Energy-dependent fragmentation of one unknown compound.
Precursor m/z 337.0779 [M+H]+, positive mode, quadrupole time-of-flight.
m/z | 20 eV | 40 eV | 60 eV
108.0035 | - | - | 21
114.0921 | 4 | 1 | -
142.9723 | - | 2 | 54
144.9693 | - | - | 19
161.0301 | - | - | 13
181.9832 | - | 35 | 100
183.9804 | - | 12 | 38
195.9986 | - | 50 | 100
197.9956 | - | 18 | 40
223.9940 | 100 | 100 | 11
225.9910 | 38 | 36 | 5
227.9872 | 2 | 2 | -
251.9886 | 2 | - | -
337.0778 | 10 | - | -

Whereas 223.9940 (C10H7ClNOS+) is the most intense fragment under gentle conditions, 195.9986 (C9H7ClNS+) prevails under harsh ones.
{"fragments": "223.9940 C10H7ClNOS+, 195.9986 C9H7ClNS+, 181.9832 C8H5ClNS+, 161.0301 C9H7NS+, 142.9723 C6H4ClS+, 108.0035 C6H4S+", "formula": "C16H17ClN2O2S", "smiles": "c1c(Cl)ccc2c1N1C(=O)CCC1(C(=O)NC1CCCC1)S2"}
